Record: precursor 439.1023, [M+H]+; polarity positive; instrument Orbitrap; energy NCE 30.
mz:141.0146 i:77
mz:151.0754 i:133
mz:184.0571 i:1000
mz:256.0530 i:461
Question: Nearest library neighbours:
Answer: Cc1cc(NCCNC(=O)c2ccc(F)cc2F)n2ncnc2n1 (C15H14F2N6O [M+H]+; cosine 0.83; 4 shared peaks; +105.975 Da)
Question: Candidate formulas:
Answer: C24H17ClF2N2O2 (+0.8 ppm), C17H25ClFN2O4PS (+1.1 ppm), C15H16FN8O5P (-3.4 ppm), C16H22Cl2F2N6S (-4.9 ppm); 161 CHNOPSFCl formulas within 5 ppm
Question: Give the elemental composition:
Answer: C24H17ClF2N2O2
Question: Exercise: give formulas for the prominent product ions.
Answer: 184.0571 C9H8F2NO+; 141.0146 C7H3F2O+
Question: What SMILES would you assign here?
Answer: Cc1cc(C23c4ccccc4C(=O)N2CCN3C(=O)c2ccc(F)c(F)c2)ccc1Cl
Question: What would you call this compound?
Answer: (R)-VU 6008667
